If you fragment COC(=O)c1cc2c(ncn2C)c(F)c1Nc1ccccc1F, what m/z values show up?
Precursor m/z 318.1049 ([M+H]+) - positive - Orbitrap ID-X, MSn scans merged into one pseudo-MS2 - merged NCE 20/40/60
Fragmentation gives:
LARGE, above 30% of base peak: 271.055 318.105 [C16H14F2N3O2+]
MEDIUM, 5-30%: 190.046 196.043 218.041 238.077 [C14H9FN3+] 266.072 [C15H9FN3O+] 286.079 [C15H10F2N3O+]
